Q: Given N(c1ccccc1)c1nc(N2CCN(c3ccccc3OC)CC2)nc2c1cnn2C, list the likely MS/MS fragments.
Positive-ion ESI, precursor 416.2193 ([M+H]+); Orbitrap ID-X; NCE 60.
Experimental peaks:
strong (>30%): 224.093 267.135
medium (5-30%): 118.065 120.044 121.052 150.091 225.114 293.151
